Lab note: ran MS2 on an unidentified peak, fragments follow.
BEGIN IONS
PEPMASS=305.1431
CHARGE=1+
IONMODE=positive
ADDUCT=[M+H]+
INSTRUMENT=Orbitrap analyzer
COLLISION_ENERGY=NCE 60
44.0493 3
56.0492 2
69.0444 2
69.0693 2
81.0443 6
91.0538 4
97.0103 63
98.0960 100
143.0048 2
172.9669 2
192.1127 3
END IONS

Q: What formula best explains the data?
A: C15H20N4OS
Q: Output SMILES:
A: O=C(NCc1cccs1)N1CCC(Cn2ccnc2)CC1
